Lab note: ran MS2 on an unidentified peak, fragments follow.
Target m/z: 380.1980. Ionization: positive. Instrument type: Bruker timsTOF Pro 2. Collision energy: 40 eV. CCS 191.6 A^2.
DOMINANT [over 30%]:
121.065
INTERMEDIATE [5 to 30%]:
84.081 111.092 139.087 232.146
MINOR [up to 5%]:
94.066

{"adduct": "[M+H]+", "fragments": "232.146 C13H18N3O+; 139.087 C7H11N2O+; 121.065 C8H9O+; 111.092 C6H11N2+", "formula": "C22H25N3O3", "rdbe": "12", "smiles": "COc1ccc(CC(=O)Nc2c(C(C)C)n(C)n(-c3ccccc3)c2=O)cc1"}
